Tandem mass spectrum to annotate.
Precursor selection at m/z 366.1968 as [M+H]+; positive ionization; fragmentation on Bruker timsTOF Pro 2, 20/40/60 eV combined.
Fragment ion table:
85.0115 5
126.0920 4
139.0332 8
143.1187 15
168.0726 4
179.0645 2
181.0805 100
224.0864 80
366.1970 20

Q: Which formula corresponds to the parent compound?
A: C17H27N5O2S
Q: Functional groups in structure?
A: amide, urea, piperidine, pyrrolidine, thiazole
Q: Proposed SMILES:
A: N1(C(=O)NCCc2csc(N3CCCC3)n2)CCCC(CC(N)=O)C1
Q: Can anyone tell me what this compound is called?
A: 3-(carbamoylmethyl)-N-{2-[2-(pyrrolidin-1-yl)-1,3-thiazol-4-yl]ethyl}piperidine-1-carboxamide
